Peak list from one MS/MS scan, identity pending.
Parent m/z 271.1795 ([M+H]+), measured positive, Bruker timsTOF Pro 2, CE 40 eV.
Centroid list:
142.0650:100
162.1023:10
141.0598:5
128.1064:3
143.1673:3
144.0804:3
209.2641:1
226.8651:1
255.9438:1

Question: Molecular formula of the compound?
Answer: C17H22N2O
Question: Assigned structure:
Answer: CC1CCN(Cc2cccc3ncccc23)C(CO)C1
